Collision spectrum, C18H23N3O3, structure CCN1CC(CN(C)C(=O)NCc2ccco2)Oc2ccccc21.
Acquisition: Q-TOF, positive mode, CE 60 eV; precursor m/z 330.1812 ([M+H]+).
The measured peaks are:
120.045|100
148.076|74
146.061|74
81.034|60
174.092|33
145.053|14
118.065|13
91.055|13
